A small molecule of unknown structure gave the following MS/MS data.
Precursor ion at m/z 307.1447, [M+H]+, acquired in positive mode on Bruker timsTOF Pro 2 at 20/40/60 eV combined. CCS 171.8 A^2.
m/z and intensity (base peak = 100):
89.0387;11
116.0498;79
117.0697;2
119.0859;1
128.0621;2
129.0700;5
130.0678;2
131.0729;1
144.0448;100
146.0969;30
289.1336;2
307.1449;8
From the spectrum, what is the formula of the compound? C19H18N2O2. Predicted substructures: amide; alcohol; benzene ring; indole. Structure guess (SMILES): O=C(c1cccc2cc[nH]c12)N1CCc2ccccc2C1CO.
